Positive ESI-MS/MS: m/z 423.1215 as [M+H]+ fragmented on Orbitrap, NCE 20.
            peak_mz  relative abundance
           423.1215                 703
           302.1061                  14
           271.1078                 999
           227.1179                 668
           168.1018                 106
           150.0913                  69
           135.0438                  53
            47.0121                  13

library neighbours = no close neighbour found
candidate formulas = C22H19ClN4O3 (-0.8 ppm), C16H22F3N4O2PS (-2.6 ppm), C14H25F2O10P (-2.6 ppm), C12H28ClN4O6PS (-3.2 ppm), C19H19FN2O8 (+4.0 ppm); 119 CHNOPSFCl formulas within 5 ppm
formula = C22H19ClN4O3
fragments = 227.1179 C14H15N2O+, 150.0913 C9H12NO+
groups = methoxy, benzene ring, pyridine, aryl chloride
smiles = COc1c(C)cnc(Cn2cccc(-c3nc(-c4ccccc4Cl)no3)c2=O)c1C
